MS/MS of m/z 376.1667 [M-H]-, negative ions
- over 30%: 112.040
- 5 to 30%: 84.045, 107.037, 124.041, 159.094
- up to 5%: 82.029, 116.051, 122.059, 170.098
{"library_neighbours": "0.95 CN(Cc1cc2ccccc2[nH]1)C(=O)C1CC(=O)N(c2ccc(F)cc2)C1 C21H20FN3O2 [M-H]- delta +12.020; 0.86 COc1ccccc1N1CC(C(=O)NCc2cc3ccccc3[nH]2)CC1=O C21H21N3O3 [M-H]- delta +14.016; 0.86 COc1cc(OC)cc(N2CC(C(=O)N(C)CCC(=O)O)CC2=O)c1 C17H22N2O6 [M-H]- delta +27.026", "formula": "C22H23N3O3", "precursor_ion": "C22H22N3O3-", "fragments": "159.094 C10H11N2-; 124.041 C6H6NO2-; 116.051 C8H6N-; 112.040 C5H6NO2-; 107.037 C6H5NO-; 84.045 C4H6NO-", "smiles": "c1cc(OC)ccc1N1CC(C(=O)N(C)Cc2cc3ccccc3[nH]2)CC1=O", "instrument": "Bruker timsTOF Pro 2", "collision_energy": "40 eV", "ccs": "217.4"}
